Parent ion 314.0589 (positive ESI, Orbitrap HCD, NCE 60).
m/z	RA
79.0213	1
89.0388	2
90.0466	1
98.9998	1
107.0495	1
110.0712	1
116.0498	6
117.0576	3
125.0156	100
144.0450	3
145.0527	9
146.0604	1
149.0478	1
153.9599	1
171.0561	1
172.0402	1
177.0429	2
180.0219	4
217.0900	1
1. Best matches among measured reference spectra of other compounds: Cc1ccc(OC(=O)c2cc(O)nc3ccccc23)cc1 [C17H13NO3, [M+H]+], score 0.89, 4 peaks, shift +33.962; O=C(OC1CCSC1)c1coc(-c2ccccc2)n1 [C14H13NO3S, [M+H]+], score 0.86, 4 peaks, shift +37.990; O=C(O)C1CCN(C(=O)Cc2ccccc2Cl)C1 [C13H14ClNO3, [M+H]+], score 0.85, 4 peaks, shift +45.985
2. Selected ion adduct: [M+H]+
3. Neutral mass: 313.0506
4. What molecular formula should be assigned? C17H12ClNO3
5. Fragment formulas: 145.0527 C9H7NO+; 144.0450 C9H6NO+; 125.0156 C7H6Cl+; 116.0498 C8H6N+
6. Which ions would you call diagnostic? 125.0156 = chlorobenzyl
7. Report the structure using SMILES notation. O=C(OCc1ccc(Cl)cc1)c1cc(=O)[nH]c2ccccc12
8. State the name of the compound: 4-chlorobenzyl 2-hydroxy-4-quinolinecarboxylate
